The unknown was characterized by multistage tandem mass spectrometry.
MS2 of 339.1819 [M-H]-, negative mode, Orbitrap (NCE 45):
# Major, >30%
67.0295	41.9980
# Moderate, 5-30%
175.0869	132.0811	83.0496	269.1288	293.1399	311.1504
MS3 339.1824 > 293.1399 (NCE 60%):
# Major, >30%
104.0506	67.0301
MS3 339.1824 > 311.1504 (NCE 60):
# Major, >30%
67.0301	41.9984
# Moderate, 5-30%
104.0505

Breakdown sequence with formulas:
C19H23N4O2- -(C2H6O)-> C17H17N4O-
C19H23N4O2- -(C2H4)-> C17H19N4O2-
formula: C19H24N4O2
smiles: O=C(NC1CC(Cn2cccn2)CC1O)c1ccc(C2CCC2)nc1
